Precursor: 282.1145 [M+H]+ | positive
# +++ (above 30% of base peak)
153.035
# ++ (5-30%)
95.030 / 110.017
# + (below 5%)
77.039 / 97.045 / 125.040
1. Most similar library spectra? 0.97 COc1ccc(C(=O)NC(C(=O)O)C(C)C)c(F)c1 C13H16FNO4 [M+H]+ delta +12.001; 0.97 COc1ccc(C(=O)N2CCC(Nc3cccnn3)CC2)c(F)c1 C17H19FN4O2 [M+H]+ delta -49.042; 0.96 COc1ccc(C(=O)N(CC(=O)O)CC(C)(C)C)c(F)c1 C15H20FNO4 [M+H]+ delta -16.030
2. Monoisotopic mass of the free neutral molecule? 281.1063
3. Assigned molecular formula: C14H16FNO4
4. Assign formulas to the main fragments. 153.035 C8H6FO2+; 110.017 C6H3FO+; 95.030 C6H4F+
5. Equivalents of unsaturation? 7
6. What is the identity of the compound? 2-[N-(cyclopropylmethyl)-1-(2-fluoro-4-methoxyphenyl)formamido]acetic acid
7. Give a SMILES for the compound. COc1ccc(C(=O)N(CC(=O)O)CC2CC2)c(F)c1
8. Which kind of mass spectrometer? Bruker timsTOF Pro 2
9. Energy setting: 40 eV
10. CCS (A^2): 159.5
